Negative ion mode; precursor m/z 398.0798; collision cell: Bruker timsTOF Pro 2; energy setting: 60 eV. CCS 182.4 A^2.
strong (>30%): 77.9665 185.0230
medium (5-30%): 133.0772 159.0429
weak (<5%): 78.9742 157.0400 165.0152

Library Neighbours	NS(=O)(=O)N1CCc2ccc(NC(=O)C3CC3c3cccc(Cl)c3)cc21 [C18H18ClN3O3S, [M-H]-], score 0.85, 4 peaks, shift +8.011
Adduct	[M-H]-
Candidate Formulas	C17H16F3N3O3S (+1.6 ppm), C19H14F5NO3 (-5.8 ppm), C15H16ClF2N7S (+6.6 ppm); 190 CHNOPSFCl formulas within 10 ppm
Formula	C17H16F3N3O3S
Smiles	NS(=O)(=O)N1CCc2ccc(NC(=O)Cc3cccc(C(F)(F)F)c3)cc21
